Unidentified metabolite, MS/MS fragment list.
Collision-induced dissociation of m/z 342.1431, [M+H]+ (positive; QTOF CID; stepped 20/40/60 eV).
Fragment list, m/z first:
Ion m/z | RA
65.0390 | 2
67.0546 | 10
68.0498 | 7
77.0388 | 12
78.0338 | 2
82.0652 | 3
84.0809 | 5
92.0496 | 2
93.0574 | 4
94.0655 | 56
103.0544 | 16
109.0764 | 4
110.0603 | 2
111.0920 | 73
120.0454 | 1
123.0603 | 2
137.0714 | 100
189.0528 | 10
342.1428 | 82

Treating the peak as [M+H]+ leaves a neutral of 342.1431 - 1.0073 = 341.1358 Da.
Taking C16H18F3N3O2 from the 58 candidates at 10 ppm (+2.1 ppm error, RDBE 8).
Fragment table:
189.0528 C9H8F3O+, loss of C7H11N3O
137.0714 C7H9N2O+, loss of C9H10F3NO
111.0920 C6H11N2+, loss of C10H8F3NO2
103.0544 C8H7+, loss of C8H12F3N3O2
94.0655 C6H8N+, loss of C10H11F3N2O2
84.0809 C5H10N+, loss of C11H9F3N2O2; tetrahydropyridinium (piperidine type)
77.0388 C6H5+, loss of C10H14F3N3O2; phenyl
68.0498 C4H6N+, loss of C12H13F3N2O2
67.0546 C5H7+, loss of C11H12F3N3O2
Identified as 4-cyano-N-{2-[4-(trifluoromethoxy)phenyl]ethyl}piperidine-1-carboxamide (C16H18F3N3O2); SMILES: N#CC1CCN(C(=O)NCCc2ccc(OC(F)(F)F)cc2)CC1
